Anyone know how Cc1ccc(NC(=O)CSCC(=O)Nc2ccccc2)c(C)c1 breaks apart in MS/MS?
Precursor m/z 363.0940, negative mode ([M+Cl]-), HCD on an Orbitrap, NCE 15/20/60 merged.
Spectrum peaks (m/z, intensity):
44.998 0.02; 88.040 0.03; 92.050 0.08 <C6H6N->; 120.081 0.03 <C8H10N->; 131.037 0.02; 136.022 0.03; 146.060 0.02; 158.060 0.07; 164.017 0.11 <C8H6NOS->; 188.111 0.04; 192.048 0.09 <C10H10NOS->; 293.129 0.15; 327.117 1.00 <C18H19N2O2S->; 363.094 0.04
